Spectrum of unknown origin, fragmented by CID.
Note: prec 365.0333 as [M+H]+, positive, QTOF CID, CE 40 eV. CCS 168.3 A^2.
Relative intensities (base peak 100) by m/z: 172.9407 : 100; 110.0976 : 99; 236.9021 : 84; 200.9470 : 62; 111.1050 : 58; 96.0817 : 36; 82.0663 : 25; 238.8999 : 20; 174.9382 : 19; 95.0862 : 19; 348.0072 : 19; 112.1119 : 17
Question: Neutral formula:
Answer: C13H18BrFN2O2S
Question: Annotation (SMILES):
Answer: CC(N)C1CCCCN1S(=O)(=O)c1cc(F)ccc1Br
